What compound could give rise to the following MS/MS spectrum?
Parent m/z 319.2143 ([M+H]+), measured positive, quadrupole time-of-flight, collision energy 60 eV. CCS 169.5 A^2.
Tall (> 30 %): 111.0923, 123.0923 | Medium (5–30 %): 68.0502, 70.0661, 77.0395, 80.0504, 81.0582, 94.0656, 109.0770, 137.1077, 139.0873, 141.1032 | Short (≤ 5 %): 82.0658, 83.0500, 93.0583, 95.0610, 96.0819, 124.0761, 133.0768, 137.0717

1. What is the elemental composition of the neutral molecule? C17H26N4O2
2. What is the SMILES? CCc1onc(C)c1CNC1CCOC1c1c(C)nn(C)c1C
